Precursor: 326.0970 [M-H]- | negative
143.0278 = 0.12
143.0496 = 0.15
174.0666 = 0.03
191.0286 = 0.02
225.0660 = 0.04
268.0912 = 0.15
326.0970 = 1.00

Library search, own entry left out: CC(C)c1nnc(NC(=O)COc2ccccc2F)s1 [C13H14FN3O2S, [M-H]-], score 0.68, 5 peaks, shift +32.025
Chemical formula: C17H17N3O2S
Ion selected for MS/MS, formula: C17H16N3O2S-
Fragment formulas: 268.0912 C15H14N3S-, 143.0496 C10H7O-
Putative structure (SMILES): C(Oc1ccc2ccccc2c1)C(=O)Nc1nnc(C(C)C)s1
Which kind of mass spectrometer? Orbitrap ID-X
CE: NCE 20
